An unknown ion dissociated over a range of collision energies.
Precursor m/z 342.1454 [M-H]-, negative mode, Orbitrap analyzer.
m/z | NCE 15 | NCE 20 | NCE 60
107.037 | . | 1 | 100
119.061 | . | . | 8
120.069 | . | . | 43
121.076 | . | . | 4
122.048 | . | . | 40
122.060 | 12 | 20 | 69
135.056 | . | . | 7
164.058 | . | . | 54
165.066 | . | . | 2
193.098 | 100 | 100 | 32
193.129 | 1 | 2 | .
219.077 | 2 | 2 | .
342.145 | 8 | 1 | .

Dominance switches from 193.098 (C10H13N2O2-) to 107.037 (C6H5NO-) across the collision energy range.
- Determine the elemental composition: C18H21N3O4
- Assigned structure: CCOC(=O)c1cc(NC(=O)Nc2cccc(OC)c2)c(C)nc1C
